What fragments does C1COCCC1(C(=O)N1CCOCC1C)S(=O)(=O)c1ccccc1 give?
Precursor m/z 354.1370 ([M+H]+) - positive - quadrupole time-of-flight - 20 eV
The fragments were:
big peaks	125.0064	182.1185	212.1289	354.1381
mid-size peaks	154.0870	296.0955
Ion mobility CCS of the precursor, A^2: 172.6
